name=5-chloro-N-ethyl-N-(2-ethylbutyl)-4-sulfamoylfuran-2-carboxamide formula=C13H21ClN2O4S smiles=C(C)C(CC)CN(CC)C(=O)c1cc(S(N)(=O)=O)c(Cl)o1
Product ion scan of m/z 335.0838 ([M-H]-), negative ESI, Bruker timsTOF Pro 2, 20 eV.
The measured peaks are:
above 30% of base peak | 219.150; 220.135 [C13H18NO2-]; 299.107 [C13H19N2O4S-]
5-30% | 180.139; 196.134; 235.145; 335.084 [C13H20ClN2O4S-]
below 5% | 77.966 [NO2S-]; 169.955 [C5NO4S-]; 256.101 [C12H18NO3S-]
